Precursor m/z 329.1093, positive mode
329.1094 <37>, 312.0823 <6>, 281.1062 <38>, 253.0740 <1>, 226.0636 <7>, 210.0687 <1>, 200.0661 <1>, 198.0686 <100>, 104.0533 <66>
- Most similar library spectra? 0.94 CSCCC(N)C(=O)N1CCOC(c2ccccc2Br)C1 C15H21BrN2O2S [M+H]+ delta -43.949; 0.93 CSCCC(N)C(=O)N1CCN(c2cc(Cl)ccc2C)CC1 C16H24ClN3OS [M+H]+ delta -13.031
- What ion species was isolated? [M+H]+
- Suggest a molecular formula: C15H21ClN2O2S
- Which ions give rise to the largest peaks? 312.0823 C15H19ClNO2S+, 281.1062 C14H18ClN2O2+, 226.0636 C11H13ClNO2+, 198.0686 C10H13ClNO+, 104.0533 C4H10NS+
- Which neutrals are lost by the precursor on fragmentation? H3N (ammonia) to 312.0823, CH4S (methanethiol) to 281.1062
- SMILES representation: C(CC(N)C(=O)N1CCOC(c2ccccc2Cl)C1)SC
- Library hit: (2S)-2-amino-1-[2-(2-chlorophenyl)morpholin-4-yl]-4-(methylsulfanyl)butan-1-one
- Instrument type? Bruker timsTOF Pro 2
- Collision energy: 20 eV
- Collision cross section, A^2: 175.7
